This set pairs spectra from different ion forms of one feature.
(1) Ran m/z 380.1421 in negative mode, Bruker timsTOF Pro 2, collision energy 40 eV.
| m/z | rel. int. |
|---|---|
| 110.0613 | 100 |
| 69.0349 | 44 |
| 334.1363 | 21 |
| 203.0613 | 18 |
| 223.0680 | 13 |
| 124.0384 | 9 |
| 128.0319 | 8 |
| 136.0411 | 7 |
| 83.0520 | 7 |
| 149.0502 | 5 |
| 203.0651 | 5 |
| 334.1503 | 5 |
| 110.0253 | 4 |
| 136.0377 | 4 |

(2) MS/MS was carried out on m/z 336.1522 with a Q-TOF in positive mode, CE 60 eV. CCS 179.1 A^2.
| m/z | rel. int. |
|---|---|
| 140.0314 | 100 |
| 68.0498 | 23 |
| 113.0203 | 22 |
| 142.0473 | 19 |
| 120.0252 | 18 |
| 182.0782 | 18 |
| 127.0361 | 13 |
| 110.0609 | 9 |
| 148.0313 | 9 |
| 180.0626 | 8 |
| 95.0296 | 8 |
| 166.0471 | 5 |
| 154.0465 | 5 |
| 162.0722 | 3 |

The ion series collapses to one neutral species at 335.1439 from 380.1421 as [M+HCOO]-; 335.1449 from 336.1522 as [M+H]+.
Q: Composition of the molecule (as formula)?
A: C17H19F2N3O2
Q: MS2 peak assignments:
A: from the [M+HCOO]- precursor, 334.1363 C17H18F2N3O2-; 128.0319 C6H4F2N-; 124.0384 C6H6NO2-; 110.0613 C6H8NO-; 69.0349 C4H5O-
Q: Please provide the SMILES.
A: C1CC(NC(=O)Cc2c(C)noc2C)CN1c1ccc(F)cc1F
